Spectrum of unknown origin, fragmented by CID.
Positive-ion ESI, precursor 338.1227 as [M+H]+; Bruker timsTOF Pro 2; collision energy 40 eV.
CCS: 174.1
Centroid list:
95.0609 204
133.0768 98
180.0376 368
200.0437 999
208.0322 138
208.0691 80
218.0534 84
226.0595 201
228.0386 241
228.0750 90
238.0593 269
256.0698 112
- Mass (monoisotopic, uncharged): 337.1150
- Precursor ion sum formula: C15H15F3N5O+
- Dominant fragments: 238.0593 C11H7F3N3+; 228.0386 C9H5F3N3O+; 200.0437 C8H5F3N3+
- Which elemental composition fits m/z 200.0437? C8H5F3N3+
- Determine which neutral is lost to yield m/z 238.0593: C4H8N2O
- Molecular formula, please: C15H14F3N5O
- Ring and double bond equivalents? 10
- Functional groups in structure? aniline nitrogen, nitrile, pyridine, pyrazole, trifluoromethyl
- Structure, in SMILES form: Cn1cc(C2OCCC2Nc2nc(C(F)(F)F)ccc2C#N)cn1
